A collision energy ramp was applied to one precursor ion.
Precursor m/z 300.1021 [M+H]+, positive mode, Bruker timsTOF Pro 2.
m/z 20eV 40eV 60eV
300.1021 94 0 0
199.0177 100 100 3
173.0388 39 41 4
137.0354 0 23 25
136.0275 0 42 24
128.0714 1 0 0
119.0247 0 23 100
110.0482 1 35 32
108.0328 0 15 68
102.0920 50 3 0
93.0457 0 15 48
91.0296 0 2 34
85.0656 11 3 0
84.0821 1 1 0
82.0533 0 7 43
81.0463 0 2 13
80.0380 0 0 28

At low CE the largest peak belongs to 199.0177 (C7H7N2O3S+); by high CE, 119.0247 (C6H3N2O+) is largest.
Write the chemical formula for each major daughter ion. 199.0177 C7H7N2O3S+, 173.0388 C6H9N2O2S+, 119.0247 C6H3N2O+, 110.0482 C5H6N2O+, 108.0328 C5H4N2O+, 102.0920 C5H12NO+, 93.0457 C5H5N2+, 91.0296 C5H3N2+
MolecularFormula: C12H17N3O4S
Give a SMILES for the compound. CS(=O)(=O)c1ccc(NC(=O)NCC2CCCO2)cn1
